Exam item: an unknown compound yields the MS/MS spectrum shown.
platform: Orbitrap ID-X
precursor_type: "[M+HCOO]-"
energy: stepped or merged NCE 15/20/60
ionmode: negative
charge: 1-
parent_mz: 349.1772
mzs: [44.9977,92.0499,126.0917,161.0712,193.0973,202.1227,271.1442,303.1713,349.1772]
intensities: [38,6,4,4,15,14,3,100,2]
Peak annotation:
303.1713 C17H23N2O3-, 271.1442 C16H19N2O2-, 202.1227 C13H16NO-, 193.0973 C10H13N2O2-, 126.0917 C7H12NO-, 92.0499 C6H6N-
Peak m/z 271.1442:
C16H19N2O2-
Molecular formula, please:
C17H24N2O3
Functional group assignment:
amide; methoxy; benzene ring
Proposed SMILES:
c1c(NC(=O)C2CCCCC2)cccc1C(=O)NCCOC
